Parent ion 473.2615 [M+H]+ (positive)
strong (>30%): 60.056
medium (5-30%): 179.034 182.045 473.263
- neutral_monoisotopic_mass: 472.2533
- Predicted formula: C21H36N4O8
- What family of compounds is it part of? Lipids and lipid-like molecules > Fatty Acyls > Fatty acid esters
- SMILES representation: C(CCCCC)CC(=O)OCC(O)C(OC)C1OC(C(=O)O)=CC(N=C(N)N)C1NC(C)=O
- What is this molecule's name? Laninamivir octanoate
- Instrument: Orbitrap ID-X
- Which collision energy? NCE 20
